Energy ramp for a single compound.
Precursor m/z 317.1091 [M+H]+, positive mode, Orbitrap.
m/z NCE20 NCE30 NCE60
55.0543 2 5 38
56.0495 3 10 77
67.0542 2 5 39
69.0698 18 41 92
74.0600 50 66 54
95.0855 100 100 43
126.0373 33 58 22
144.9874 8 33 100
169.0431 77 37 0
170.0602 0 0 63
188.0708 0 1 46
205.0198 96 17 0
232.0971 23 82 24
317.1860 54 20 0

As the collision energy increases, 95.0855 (C7H11+) gives way to 144.9874 (C6H6ClS+) as the dominant ion.
1. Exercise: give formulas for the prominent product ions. 205.0198 C7H10ClN2OS+; 169.0431 C7H9N2OS+; 144.9874 C6H6ClS+; 126.0373 C6H8NS+; 95.0855 C7H11+; 74.0600 C3H8NO+; 69.0698 C5H9+; 67.0542 C5H7+
2. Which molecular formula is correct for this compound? C14H21ClN2O2S
3. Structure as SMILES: CC1(C)CC(NC(=O)NCCc2ccc(Cl)s2)CCO1
